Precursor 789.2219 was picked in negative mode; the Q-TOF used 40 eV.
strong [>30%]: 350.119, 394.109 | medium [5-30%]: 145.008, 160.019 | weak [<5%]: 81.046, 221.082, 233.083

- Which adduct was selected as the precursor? [2M-H]-
- Theoretical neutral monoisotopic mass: 395.1151
- MolecularFormula: C17H21N3O6S
- Identify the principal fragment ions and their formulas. 160.019 C4H6N3O2S-, 145.008 C4H5N2O2S-
- Predicted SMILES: COc1cc2c(cc1OC)C(CC(=O)O)N(S(=O)(=O)c1ccnn1C)CC2
- What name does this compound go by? 2-{6,7-dimethoxy-2-[(1-methyl-1H-pyrazol-5-yl)sulfonyl]-1,2,3,4-tetrahydroisoquinolin-1-yl}acetic acid
